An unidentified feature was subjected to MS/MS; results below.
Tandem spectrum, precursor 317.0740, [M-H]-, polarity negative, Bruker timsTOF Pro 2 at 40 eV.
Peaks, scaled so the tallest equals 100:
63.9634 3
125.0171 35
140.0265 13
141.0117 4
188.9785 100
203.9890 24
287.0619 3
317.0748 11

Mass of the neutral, [M-H]- basis: 317.0740 + 1.0073 = 318.0813 Da
Exam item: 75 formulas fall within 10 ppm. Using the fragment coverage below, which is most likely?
C13H19ClN2O3S +2.5 ppm, 100%
C12H19N2O4PS +3.0 ppm, 100%
C11H15FN4O4S +4.6 ppm, 100%
Both C13H19ClN2O3S and C12H19N2O4PS account for the product ions equally. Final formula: C13H19ClN2O3S (+2.5 ppm, RDBE 5).
Fragments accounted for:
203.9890 C7H7ClNO2S-, loss of C6H11NO
188.9785 C7H6ClO2S-, loss of C6H12N2O
125.0171 C7H6Cl-, loss of C6H12N2O3S
Substructure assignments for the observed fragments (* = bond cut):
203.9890 *NS(=O)(=O)c1ccc(Cl)c(C)c1
188.9785 *S(=O)(=O)c1ccc(Cl)c(C)c1
125.0171 *c1ccc(Cl)c(C)c1
Record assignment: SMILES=c1(C)cc(S(=O)(=O)NCCN2CCOCC2)ccc1Cl; formula=C13H19ClN2O3S
